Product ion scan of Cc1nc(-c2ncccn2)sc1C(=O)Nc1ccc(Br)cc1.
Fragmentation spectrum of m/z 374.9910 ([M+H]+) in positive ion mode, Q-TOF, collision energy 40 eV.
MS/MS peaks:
# m/e|rel_int
70.995|0.022
73.011|0.060
106.040|0.088
134.072|0.063
137.017|0.060
176.029|0.119
177.037|0.086
178.044|1.000
204.023|0.287
374.992|0.138
CCS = 177.2
